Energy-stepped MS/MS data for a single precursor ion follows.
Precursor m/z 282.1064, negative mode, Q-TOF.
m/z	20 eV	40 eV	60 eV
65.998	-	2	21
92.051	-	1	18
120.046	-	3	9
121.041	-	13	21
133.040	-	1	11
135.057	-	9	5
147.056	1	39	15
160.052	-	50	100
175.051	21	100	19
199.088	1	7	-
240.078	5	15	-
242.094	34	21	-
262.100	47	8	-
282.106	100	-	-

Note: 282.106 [C13H14F2N3O2-] is the top peak at low CE, replaced by 160.052 [C8H6N3O-] once the energy is high.
Adduct: [M-H]-
Fragments: 262.100 C13H13FN3O2-; 242.094 C13H12N3O2-; 175.051 C9H7N2O2-; 160.052 C8H6N3O-; 147.056 C8H7N2O-; 133.040 C7H5N2O-; 121.041 C6H5N2O-
Formula: C13H15F2N3O2
Smiles: O=c1cc(C(=O)N2CCCC2C(F)F)nc(C2CC2)[nH]1
